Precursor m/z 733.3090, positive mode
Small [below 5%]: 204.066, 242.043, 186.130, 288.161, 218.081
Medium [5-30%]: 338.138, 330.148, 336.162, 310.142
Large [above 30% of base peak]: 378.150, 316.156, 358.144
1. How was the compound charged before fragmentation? [2M+Na]+
2. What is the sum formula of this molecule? C18H23F2NO4
3. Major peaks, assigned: 330.148 C17H22FNNaO3+, 204.066 C11H10NO3+
4. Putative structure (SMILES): COc1cccc(C(=O)N2CCOC3(CCCCC3)C2)c1OC(F)F
5. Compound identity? 4-[2-(difluoromethoxy)-3-methoxybenzoyl]-1-oxa-4-azaspiro[5.5]undecane
6. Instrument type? Bruker timsTOF Pro 2
7. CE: 60 eV
8. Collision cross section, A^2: 263.3
